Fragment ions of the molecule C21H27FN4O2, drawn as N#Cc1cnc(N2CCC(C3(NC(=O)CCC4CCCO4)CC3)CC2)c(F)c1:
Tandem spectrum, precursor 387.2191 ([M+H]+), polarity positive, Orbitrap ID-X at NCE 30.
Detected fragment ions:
- Major, >30%: 127.075
- Moderate, 5-30%: 81.070 / 85.028 / 244.125 / 261.151
- Minor, <5%: 79.054 / 109.065 / 124.112
